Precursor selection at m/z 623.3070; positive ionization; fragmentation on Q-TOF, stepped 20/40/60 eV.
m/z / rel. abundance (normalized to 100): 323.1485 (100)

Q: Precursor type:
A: [2M+Na]+
Q: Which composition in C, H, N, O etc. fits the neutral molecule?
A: C16H20N4O2
Q: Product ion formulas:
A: 323.1485 C16H20N4NaO2+
Q: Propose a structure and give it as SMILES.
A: COC1CCN(C(=O)c2cn(CCc3ccccc3)nn2)C1
Q: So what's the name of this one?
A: 4-(3-methoxypyrrolidine-1-carbonyl)-1-(2-phenylethyl)-1H-1,2,3-triazole
